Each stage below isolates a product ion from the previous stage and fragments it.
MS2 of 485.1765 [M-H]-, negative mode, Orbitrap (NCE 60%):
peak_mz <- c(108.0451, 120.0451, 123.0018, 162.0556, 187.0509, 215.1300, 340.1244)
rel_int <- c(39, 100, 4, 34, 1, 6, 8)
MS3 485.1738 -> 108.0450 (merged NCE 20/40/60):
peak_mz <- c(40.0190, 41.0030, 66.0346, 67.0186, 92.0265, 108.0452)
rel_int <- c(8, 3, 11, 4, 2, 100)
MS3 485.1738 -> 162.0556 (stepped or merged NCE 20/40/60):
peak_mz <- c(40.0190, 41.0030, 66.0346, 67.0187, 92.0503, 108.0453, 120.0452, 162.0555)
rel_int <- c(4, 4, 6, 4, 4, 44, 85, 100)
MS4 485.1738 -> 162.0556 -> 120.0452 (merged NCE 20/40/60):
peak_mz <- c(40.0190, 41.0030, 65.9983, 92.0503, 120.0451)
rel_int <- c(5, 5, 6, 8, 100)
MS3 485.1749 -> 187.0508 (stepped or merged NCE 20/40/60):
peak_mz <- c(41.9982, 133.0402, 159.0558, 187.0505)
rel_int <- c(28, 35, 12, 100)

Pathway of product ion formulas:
C26H25N6O2S- -(C20H19N5OS)-> C6H6NO-
C26H25N6O2S- -(C17H17N5S)-> C9H8NO2- -(C2H2O)-> C7H6NO-
Q: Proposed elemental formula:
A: C26H26N6O2S
Q: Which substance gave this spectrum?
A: Olmutinib
Q: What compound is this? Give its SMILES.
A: C=CC(=O)Nc1cccc(Oc2nc(Nc3ccc(N4CCN(C)CC4)cc3)nc3ccsc23)c1
